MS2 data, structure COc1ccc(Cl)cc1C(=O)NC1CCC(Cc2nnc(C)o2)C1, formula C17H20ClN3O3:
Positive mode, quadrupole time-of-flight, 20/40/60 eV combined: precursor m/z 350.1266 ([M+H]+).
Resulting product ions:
> (111.000,13) C6H4Cl+
> (125.987,15)
> (153.982,6)
> (165.103,10) C9H13N2O+
> (169.006,100) C8H6ClO2+
> (225.043,3)
> (350.127,36) C17H21ClN3O3+
CCS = 176.5
